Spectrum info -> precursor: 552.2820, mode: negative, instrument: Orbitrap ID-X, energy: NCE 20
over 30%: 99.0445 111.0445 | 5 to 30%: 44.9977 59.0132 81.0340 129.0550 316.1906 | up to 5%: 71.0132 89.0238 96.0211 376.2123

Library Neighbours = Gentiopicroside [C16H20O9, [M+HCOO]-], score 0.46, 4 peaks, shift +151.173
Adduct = [M+HCOO]-
Candidate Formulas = C25H41ClF3N3O2 (-0.3 ppm), C27H41NO8 (+1.1 ppm), C25H47Cl2N3OS (+4.2 ppm); 72 CHNOPSFCl formulas within 5 ppm
Formula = C27H41NO8
Precursor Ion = C28H42NO10-
Diagnostic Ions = 59.0132 = acetate or sugar cross-ring ion
Rdbe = 8
Class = Lipids and lipid-like molecules > Fatty Acyls
Np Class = Fatty acids > Fatty amides
Smiles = CC(=O)OC(C)C=CC(=O)NC1CC(C)C(CC=C(C)C=CC2OC(C)(O)CC3(CO3)C2O)OC1C
Reported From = Burkholderia thailandensis
